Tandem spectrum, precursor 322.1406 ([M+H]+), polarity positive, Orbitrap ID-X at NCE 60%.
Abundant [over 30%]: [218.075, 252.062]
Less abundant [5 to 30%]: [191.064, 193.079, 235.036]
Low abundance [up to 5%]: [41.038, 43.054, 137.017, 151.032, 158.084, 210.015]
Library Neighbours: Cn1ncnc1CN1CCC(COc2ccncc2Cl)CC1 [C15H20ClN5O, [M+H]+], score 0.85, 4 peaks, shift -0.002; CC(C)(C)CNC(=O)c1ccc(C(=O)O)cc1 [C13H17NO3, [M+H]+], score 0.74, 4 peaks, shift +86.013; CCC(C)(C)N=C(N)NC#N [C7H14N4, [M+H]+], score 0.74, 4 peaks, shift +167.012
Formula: C16H23N3S2
Fragments: 252.062 C11H14N3S2+, 235.036 C11H11N2S2+, 218.075 C11H12N3S+, 210.015 C8H8N3S2+, 43.054 C3H7+
Name: 2-(isopentylsulfanyl)-7-methyl-5,6,7,8-tetrahydro[1]benzothieno[2,3-d]pyrimidin-4-ylamine
Smiles: CC(C)CCSc1nc(N)c2c3c(sc2n1)CC(C)CC3
